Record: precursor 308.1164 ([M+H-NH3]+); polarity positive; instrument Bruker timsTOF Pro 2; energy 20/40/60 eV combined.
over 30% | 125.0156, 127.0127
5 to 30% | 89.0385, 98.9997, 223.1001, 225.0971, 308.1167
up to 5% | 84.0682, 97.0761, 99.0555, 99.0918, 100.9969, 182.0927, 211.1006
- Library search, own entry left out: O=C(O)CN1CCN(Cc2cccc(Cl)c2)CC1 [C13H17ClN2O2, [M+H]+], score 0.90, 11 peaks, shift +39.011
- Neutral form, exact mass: 324.1353
- Which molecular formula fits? C15H21ClN4O2
- Putative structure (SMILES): NC(=O)NC(=O)CCN1CCN(Cc2ccc(Cl)cc2)CC1
- Substance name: (3-{4-[(4-chlorophenyl)methyl]piperazin-1-yl}propanoyl)urea
